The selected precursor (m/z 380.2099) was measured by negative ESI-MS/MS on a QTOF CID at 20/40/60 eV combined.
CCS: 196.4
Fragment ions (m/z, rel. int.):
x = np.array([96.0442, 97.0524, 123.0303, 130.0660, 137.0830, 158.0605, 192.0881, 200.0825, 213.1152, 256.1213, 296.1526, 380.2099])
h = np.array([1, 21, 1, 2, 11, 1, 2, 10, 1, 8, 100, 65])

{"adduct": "[M-H]-", "candidate_formulas": "C21H27N5O2 (+1.8 ppm), C16H28ClN9 (+4.1 ppm), C14H32FN7S2 (+7.1 ppm); 35 CHNOPSFCl formulas within 10 ppm", "formula": "C21H27N5O2", "precursor_ion": "C21H26N5O2-", "fragments": "296.1526 C16H18N5O-; 137.0830 C6H9N4-; 97.0524 C3H5N4-", "groups": "amide, benzene ring", "smiles": "Cc1nnc(NC(=O)C2Cc3ccccc3CN2C(=O)CC(C)C)n1C1CC1"}
